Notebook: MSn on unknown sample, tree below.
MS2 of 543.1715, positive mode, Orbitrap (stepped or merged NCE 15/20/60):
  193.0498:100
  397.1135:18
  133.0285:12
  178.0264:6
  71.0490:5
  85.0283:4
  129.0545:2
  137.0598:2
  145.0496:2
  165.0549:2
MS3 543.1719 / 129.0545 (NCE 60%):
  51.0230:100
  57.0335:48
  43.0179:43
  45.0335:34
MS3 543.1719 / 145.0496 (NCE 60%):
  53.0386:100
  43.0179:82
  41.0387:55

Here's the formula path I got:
C24H31O14+, minus C18H22O11 gives C6H9O3+
C24H31O14+, minus C18H22O10 gives C6H9O4+
How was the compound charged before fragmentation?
[M+H]+
Best-fit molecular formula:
C24H30O14
What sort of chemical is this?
Phenylpropanoids and polyketides > Coumarins and derivatives > Coumarin glycosides
Propose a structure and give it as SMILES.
COc1cc2ccc(=O)oc2cc1OC1OC(COC2OC(C)C(O)C(O)C2O)C(O)C(OC(C)=O)C1O
